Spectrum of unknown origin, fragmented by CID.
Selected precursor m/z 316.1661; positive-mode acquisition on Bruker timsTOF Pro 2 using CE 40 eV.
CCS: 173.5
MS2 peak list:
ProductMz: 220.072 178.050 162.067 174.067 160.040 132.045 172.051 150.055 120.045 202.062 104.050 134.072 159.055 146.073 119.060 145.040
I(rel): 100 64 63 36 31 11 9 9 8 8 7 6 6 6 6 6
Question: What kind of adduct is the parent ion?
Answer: [M+H]+
Question: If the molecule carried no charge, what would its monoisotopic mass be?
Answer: 315.1583
Question: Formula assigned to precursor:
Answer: C17H22N3O3+
Question: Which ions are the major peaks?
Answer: 220.072 C10H10N3O3+; 174.067 C9H8N3O+; 162.067 C8H8N3O+; 160.040 C9H6NO2+; 132.045 C8H6NO+
Question: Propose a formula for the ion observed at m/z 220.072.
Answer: C10H10N3O3+
Question: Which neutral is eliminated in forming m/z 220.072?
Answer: C7H12
Question: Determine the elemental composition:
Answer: C17H21N3O3
Question: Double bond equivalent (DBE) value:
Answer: 9
Question: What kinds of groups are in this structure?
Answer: amide, benzene ring
Question: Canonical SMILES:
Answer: CC1CCCC(OCC(=O)Nc2cccc(-c3nnco3)c2)C1
